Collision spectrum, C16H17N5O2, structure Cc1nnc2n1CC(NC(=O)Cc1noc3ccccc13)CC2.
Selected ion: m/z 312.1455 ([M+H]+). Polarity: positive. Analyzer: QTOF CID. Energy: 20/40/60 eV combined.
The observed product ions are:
<5%:
160.0399 [C9H6NO2+]
5-30%:
97.0642 [C6H9O+] 110.0720 [C5H8N3+] 132.0449 [C8H6NO+] 134.0719 [C7H8N3+] 151.0985 [C7H11N4+] 153.1142 [C7H13N4+]
>30%:
136.0876 [C7H10N3+] 179.0933 [C8H11N4O+] 312.1464 [C16H18N5O2+]
